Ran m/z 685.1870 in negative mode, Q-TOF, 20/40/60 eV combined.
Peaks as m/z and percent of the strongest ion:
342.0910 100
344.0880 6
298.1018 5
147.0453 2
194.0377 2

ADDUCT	[2M-H]-
FORMULA	C19H18ClNO3
NAME	(2R)-2-{[2-(2-chlorophenyl)cyclopropyl]formamido}-3-phenylpropanoic acid
SMILES	O=C(O)C(Cc1ccccc1)NC(=O)C1CC1c1ccccc1Cl
